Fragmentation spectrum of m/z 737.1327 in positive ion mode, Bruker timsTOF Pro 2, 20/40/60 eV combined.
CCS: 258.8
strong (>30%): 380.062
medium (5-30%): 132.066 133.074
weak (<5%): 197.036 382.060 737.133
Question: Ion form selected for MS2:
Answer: [2M+Na]+
Question: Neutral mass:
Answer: 357.0714
Question: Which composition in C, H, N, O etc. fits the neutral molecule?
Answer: C15H17ClFN3O2S
Question: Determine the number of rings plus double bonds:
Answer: 8
Question: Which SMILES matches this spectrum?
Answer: CC(C)n1cnc(S(=O)(=O)N2CCCc3c(Cl)ccc(F)c32)c1
